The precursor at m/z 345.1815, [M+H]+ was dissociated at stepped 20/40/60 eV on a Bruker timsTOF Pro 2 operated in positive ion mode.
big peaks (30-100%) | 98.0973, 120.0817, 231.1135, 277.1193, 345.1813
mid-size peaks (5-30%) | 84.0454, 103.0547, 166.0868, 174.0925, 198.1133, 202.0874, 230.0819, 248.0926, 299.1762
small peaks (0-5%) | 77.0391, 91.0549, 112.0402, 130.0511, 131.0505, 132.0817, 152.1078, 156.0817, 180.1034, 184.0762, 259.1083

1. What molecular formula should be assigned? C19H24N2O4
2. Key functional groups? carboxylic acid, amide, lactam, benzene ring
3. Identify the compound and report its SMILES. O=C(NC(Cc1ccccc1)C(=O)O)C1CC(=O)N(C2CCCC2)C1
4. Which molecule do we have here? (2S)-2-[(1-cyclopentyl-5-oxopyrrolidin-3-yl)formamido]-3-phenylpropanoic acid
